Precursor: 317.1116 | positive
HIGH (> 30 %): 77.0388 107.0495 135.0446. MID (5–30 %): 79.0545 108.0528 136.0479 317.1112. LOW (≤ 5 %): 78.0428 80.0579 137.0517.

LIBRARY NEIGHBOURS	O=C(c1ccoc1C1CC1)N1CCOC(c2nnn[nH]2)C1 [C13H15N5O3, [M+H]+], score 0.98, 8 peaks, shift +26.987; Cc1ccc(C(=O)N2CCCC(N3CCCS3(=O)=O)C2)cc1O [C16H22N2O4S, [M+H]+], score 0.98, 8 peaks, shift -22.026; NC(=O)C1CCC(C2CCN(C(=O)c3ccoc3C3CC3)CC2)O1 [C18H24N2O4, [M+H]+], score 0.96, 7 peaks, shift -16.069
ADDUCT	[M+H]+
NEUTRAL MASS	316.1035
CANDIDATE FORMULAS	C14H15F3N2O3 (+2.7 ppm), C13H20ClF3O3 (-3.1 ppm), C19H18ClFO (+4.1 ppm), C11H22ClFN2O3S (+6.2 ppm), C7H21ClN8S2 (+7.6 ppm); 60 CHNOPSFCl formulas within 10 ppm
FORMULA	C14H15F3N2O3
PRECURSOR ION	C14H16F3N2O3+
FRAGMENTS	135.0446 C8H7O2+, 107.0495 C7H7O+, 79.0545 C6H7+, 77.0388 C6H5+
GROUPS	amide, pyrrolidine, furan, trifluoromethyl
SMILES	NC(=O)C1CN(C(=O)c2ccoc2C2CC2)CC1C(F)(F)F
NAME	(3S,4S)-1-(2-cyclopropylfuran-3-carbonyl)-4-(trifluoromethyl)pyrrolidine-3-carboxamide
INSTRUMENT	Bruker timsTOF Pro 2
COLLISION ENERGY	stepped 20/40/60 eV
CCS	163.9
